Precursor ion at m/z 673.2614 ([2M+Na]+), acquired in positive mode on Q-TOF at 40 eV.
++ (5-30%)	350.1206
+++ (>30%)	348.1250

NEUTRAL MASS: 325.1348
FORMULA: C16H23NO4S
